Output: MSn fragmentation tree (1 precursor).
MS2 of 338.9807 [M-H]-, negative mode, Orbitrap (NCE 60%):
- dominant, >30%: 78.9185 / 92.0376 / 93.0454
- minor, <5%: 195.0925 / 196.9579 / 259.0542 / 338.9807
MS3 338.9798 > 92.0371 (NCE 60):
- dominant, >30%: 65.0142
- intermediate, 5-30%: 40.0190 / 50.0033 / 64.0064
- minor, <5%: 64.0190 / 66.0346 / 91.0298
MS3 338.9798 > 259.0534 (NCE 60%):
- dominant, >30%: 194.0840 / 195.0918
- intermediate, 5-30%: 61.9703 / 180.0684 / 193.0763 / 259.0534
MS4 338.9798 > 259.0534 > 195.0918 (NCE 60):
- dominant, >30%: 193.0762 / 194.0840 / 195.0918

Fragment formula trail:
C13H12BrN2O2S- -(C8H8BrO2S)-> C5H4N2-
C13H12BrN2O2S- -(BrH)-> C13H11N2O2S-
Question: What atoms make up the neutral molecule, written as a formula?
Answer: C13H13BrN2O2S
Question: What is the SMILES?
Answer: Cc1cc(Br)c(S(=O)(=O)Nc2ccncc2)cc1C
